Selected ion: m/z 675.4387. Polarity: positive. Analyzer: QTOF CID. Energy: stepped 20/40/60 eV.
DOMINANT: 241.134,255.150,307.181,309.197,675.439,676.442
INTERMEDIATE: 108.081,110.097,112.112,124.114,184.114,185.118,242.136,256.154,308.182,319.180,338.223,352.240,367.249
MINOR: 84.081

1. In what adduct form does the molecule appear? [2M+H]+
2. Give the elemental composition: C21H27N3O
3. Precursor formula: C42H55N6O2+
4. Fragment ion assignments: 307.181 C20H23N2O+; 255.150 C16H19N2O+; 241.134 C15H17N2O+
5. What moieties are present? amide, secondary amine, tertiary amine, benzene ring, piperidine
6. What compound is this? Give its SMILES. C1CC2(CCN(CC(=O)N(CC)c3cccc4ccccc34)CC2)N1
